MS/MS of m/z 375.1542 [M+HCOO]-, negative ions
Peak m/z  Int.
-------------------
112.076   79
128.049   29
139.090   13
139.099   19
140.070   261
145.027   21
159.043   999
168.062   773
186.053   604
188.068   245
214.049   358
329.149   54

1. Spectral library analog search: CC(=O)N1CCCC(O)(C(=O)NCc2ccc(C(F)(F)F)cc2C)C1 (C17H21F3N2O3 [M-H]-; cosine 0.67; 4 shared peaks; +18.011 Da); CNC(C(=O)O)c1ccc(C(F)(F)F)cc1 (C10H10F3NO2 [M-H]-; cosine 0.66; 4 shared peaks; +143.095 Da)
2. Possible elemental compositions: C16H21F3N2O2 (+1.5 ppm), C21H24ClF (+2.8 ppm), C12H17F3N8 (+9.6 ppm), C19H18N6 (-10.0 ppm); 45 CHNOPSFCl formulas within 10 ppm
3. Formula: C16H21F3N2O2
4. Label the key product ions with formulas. 214.049 C10H7F3NO-, 188.068 C9H9F3N-, 186.053 C9H7F3N-, 168.062 C9H8F2N-, 159.043 C8H6F3-
5. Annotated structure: Cc1cc(C(F)(F)F)ccc1CNC(=O)NC1CCC(CO)C1
6. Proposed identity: 3-[(1S,3R)-3-(hydroxymethyl)cyclopentyl]-1-{[2-methyl-4-(trifluoromethyl)phenyl]methyl}urea
7. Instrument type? Bruker timsTOF Pro 2
8. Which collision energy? 40 eV
9. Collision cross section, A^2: 188.1
